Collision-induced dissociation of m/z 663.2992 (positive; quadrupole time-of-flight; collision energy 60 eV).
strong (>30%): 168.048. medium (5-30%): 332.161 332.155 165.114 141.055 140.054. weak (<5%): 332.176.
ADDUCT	[2M+H]+
FORMULA	C16H21N5OS
FRAGMENTS	332.155 C16H22N5OS+, 168.048 C8H10NOS+, 165.114 C8H13N4+, 140.054 C7H10NS+
NAME	2-[4-(4-methyl-2-propyl-1,3-thiazole-5-carbonyl)piperazin-1-yl]pyrimidine
SMILES	CCCc1nc(C)c(C(=O)N2CCN(c3ncccn3)CC2)s1
